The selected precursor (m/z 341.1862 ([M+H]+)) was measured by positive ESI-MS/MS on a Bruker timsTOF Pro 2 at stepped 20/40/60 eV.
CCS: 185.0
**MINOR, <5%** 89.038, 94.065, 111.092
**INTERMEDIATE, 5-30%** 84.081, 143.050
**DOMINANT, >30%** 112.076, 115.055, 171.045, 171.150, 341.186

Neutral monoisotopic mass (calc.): 340.1787. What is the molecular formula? C20H24N2O3. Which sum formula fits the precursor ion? C20H25N2O3+. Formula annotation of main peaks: 171.150 C9H19N2O+; 171.045 C11H7O2+; 143.050 C10H7O+; 115.055 C9H7+; 112.076 C6H10NO+; 84.081 C5H10N+. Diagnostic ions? 84.081 = tetrahydropyridinium (piperidine type). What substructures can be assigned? amide; phenol; benzene ring; piperidine. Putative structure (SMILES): CC(C)NC(=O)C1CCN(C(=O)c2cc3ccccc3cc2O)CC1.
